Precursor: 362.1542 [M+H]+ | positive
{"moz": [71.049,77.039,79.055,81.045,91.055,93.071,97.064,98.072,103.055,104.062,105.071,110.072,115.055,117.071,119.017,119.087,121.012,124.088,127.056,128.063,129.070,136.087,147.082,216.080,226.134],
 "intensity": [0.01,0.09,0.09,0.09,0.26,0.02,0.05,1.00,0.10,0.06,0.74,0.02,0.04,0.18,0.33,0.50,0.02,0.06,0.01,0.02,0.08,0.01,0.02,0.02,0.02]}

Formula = C18H23N3O3S
Fragments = 119.087 C9H11+; 105.071 C8H9+; 98.072 C4H8N3+
Diagnostic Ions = 91.055 = benzyl/tropylium, 77.039 = phenyl
Smiles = c1ccc(CCC(=O)Nc2cc(C)nn2C2CCS(=O)(=O)C2)cc1C
Instrument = Bruker timsTOF Pro 2
Collision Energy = 60 eV
Ccs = 181.2
